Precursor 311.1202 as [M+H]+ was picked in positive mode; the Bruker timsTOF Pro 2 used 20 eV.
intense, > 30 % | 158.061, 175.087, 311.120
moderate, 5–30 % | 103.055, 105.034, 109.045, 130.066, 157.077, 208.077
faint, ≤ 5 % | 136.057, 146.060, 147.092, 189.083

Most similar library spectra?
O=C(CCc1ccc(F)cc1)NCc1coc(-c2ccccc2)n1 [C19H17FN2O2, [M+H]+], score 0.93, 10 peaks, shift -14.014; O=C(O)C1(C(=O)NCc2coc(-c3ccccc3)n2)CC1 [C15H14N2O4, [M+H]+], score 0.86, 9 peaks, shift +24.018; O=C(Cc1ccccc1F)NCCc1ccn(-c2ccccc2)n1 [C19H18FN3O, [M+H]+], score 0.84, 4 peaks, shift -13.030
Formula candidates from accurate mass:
C13H18F4N2S (+0.8 ppm), C7H18ClF3N6O2 (-0.8 ppm), C18H18N2OS (-3.4 ppm), C18H15FN2O2 (+3.8 ppm), C14H21ClF2O3 (-5.8 ppm); 47 CHNOPSFCl formulas within 10 ppm
Chemical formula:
C18H15FN2O2
Which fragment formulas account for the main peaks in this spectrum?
189.083 C11H10FN2+; 158.061 C10H8NO+; 109.045 C7H6F+
Total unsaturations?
12
Report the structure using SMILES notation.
O=C(Cc1ccccc1F)NCc1coc(-c2ccccc2)n1
